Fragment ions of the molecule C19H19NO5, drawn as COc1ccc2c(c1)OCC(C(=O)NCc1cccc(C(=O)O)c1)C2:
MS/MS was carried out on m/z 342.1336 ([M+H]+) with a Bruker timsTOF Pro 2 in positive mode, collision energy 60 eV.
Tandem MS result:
>30%: [137.0603 [C8H9O2+]	135.0447 [C8H7O2+]	77.0392 [C6H5+]]
5-30%: [165.0707	163.0761 [C10H11O2+]	135.0807 [C9H11O+]	109.0653 [C7H9O+]	107.0495 [C7H7O+]	105.0704 [C8H9+]	103.0544 [C8H7+]	91.0546 [C7H7+]	89.0392 [C7H5+]	79.0549 [C6H7+]]
<5%: [182.0738	161.0603 [C10H9O2+]	120.0572 [C8H8O+]	119.0497 [C8H7O+]	115.0544 [C9H7+]	106.0654 [C7H8N+]]
